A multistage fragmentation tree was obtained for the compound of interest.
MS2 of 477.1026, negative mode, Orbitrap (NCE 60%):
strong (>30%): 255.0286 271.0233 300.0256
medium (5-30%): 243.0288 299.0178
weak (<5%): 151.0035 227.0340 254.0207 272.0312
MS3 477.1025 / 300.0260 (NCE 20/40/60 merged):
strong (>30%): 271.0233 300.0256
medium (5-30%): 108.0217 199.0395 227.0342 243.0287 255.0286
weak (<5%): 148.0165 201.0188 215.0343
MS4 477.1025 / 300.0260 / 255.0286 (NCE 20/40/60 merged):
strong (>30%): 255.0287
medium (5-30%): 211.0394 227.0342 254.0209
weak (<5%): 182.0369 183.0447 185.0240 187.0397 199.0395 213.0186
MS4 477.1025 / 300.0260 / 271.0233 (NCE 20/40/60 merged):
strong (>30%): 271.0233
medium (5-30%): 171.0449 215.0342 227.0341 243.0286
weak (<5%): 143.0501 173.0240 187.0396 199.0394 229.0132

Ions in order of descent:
C22H21O12-, minus C7H13O5 gives C15H8O7-, minus CHO2 gives C14H7O5-
C22H21O12-, minus C7H13O5 gives C15H8O7-, minus CHO gives C14H7O6-
1. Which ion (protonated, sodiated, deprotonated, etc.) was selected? [M-H]-
2. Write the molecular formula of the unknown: C22H22O12
3. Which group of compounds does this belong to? Flavonoid glycosides
4. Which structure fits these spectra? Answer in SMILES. COc1c(-c2ccc(O)c(OC3OC(CO)C(O)C(O)C3O)c2)oc2cc(O)cc(O)c2c1=O
